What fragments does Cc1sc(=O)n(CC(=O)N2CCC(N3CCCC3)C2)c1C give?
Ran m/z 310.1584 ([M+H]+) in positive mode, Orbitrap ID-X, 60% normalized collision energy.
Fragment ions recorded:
53.038:3[C4H5+] 70.065:6[C4H8N+] 87.026:21 113.107:13[C6H13N2+] 114.037:100[C5H8NS+] 141.138:6[C8H17N2+] 142.032:49[C6H8NOS+] 170.027:3[C7H8NO2S+]
